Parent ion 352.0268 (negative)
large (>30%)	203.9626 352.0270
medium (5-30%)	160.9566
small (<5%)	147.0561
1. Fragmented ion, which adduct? [M-H]-
2. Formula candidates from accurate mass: C15H13Cl2N3O3 (+1.9 ppm), C13H12ClN5O3S (-2.4 ppm), C10H15N3O7S2 (-3.0 ppm), C11H9ClFN9S (-9.5 ppm); 127 CHNOPSFCl formulas within 10 ppm
3. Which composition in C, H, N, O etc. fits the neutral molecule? C15H13Cl2N3O3
4. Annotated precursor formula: C15H12Cl2N3O3-
5. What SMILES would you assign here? O=C(CCNC(=O)c1c(O)cc(Cl)cc1Cl)Nc1ccncc1
6. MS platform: Bruker timsTOF Pro 2
7. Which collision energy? 20 eV
8. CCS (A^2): 174.8
